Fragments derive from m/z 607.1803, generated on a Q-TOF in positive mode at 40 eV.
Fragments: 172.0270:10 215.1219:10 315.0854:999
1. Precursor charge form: [2M+Na]+
2. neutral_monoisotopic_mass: 292.0960
3. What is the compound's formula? C16H12N4O2
4. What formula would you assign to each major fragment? 315.0854 C16H12N4NaO2+
